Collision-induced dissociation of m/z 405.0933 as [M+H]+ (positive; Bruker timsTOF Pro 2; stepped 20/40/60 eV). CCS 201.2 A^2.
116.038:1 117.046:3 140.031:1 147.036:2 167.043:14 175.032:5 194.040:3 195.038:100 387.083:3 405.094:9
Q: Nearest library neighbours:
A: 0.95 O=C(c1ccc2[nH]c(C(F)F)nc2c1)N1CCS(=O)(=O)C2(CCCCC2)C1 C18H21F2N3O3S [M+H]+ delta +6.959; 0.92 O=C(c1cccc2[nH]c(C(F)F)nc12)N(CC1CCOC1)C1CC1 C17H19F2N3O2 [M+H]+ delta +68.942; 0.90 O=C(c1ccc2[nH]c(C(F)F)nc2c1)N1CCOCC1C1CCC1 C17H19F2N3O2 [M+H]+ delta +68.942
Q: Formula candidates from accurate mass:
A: C14H27Cl2N2O3PS (+0.8 ppm), C19H15ClF2N4O2 (+2.1 ppm), C23H12N6S (+4.0 ppm); 232 CHNOPSFCl formulas within 10 ppm
Q: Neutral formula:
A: C19H15ClF2N4O2
Q: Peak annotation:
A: 387.083 C19H14ClF2N4O+
Q: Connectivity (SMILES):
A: O=C(NC1CCN(c2cccc(Cl)c2)C1=O)c1ccc2[nH]c(C(F)F)nc2c1
